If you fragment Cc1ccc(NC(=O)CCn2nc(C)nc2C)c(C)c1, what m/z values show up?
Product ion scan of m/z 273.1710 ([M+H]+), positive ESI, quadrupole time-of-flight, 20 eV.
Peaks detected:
**30-100%** 176.108 [C11H14NO+],273.172 [C15H21N4O+]
**5-30%** 98.072 [C4H8N3+],148.076 [C9H10NO+],152.082 [C7H10N3O+]
**0-5%** 120.081 [C8H10N+],158.097 [C11H12N+]
